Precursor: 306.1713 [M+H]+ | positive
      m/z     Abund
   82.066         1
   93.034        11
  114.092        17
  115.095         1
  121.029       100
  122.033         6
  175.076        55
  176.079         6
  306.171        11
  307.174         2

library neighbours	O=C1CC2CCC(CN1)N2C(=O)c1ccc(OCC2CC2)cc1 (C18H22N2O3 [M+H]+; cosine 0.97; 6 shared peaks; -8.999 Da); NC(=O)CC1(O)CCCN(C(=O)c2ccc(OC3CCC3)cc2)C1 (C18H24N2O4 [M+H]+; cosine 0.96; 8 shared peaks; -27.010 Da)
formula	C17H23NO4
smiles	COC1CC(CO)N(C(=O)c2ccc(OCC3CC3)cc2)C1
instrument	Bruker timsTOF Pro 2
collision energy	20/40/60 eV combined
